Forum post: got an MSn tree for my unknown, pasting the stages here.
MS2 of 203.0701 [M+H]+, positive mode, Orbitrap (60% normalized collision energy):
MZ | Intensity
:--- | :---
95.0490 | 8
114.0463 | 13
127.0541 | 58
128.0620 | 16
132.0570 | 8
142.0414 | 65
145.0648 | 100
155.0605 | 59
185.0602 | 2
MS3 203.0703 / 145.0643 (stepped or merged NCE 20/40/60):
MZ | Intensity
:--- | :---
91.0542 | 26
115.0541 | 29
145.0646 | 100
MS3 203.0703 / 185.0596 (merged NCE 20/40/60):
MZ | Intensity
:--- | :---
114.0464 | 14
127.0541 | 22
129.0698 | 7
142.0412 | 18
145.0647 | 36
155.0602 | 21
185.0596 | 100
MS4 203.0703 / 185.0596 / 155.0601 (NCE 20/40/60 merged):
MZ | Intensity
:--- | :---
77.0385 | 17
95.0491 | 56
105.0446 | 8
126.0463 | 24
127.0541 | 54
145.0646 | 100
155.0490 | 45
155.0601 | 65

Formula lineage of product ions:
C12H11O3+, minus C2H2O2 gives C10H9O+
C12H11O3+, minus H2O gives C12H9O2+
Q: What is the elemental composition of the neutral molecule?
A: C12H10O3
Q: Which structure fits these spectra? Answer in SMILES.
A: c12ccccc1cc(C(=O)O)c(OC)c2
Q: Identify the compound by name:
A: 3-Methoxy-2-naphthoic acid
